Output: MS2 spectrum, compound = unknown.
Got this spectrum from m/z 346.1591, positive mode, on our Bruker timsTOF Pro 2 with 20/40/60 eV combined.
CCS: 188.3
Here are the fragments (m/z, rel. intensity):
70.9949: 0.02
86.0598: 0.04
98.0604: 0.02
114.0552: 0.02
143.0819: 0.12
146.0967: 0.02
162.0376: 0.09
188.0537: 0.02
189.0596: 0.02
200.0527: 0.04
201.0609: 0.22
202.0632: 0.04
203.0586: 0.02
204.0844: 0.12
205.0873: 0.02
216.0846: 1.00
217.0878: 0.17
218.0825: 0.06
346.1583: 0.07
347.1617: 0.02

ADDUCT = [M+H]+
FORMULA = C18H23N3O2S
SMILES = CC(C)c1ccc(-c2ncc(CN3CCOC(C(N)=O)C3)s2)cc1
NAME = 4-({2-[4-(propan-2-yl)phenyl]-1,3-thiazol-5-yl}methyl)morpholine-2-carboxamide
